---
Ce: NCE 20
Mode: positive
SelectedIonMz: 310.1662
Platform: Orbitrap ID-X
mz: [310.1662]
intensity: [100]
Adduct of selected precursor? [M+H]+
Best-fit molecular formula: C17H19N5O
What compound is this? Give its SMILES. Cc1cc(C)c2nc(Nc3nc(=O)c(C)c(C)[nH]3)nc(C)c2c1
